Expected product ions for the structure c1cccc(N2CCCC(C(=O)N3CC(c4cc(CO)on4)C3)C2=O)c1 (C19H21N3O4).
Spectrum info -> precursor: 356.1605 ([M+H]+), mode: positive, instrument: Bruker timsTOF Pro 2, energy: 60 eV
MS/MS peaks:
big peaks, 30-100%:
146.097
mid-size peaks, 5-30%:
106.066, 132.082, 104.050, 77.039, 126.056, 144.082, 117.058
small peaks, 0-5%:
81.034, 130.066, 202.088, 80.050, 131.073, 83.049, 115.055, 79.055
